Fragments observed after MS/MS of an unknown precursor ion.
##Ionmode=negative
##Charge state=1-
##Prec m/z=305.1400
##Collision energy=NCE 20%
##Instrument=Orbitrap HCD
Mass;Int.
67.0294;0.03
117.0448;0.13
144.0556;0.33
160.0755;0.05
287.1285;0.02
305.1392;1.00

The [M-H]- assignment implies a neutral mass of 305.1400 + 1.0073 = 306.1473 Da.
My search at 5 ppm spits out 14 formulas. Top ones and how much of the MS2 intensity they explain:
C8H16F2N10O -1.3 ppm, 42%
C13H18F4N4 +1.7 ppm, 29%
C11H15FN10 +2.5 ppm, 87%
C18H18N4O -2.6 ppm, 100%
C12H23ClF4N2 -4.3 ppm, 58%
For C18H18N4O, m/z 287.1285 corresponds to C18H15N4-; C11H15FN10 offers no such fragment.
Assigned: C18H18N4O; ppm error -2.6; rings + double bonds 12.
Going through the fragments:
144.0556 C8H6N3-, loss of C10H11NO
67.0294 C3H3N2-, loss of C15H14N2O
The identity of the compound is c1c(C)cc(C)c(NC(=O)c2ccc(-n3cccn3)nc2)c1C, formula C18H18N4O.
